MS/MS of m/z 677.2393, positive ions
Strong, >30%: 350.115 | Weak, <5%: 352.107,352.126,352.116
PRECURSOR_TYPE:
[2M+Na]+
Calculate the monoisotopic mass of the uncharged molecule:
327.1253
What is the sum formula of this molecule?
C14H21N3O4S
Give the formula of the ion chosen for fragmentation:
C28H42N6NaO8S2+
Which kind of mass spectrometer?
Bruker timsTOF Pro 2
CE:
20 eV
CCS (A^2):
238.9
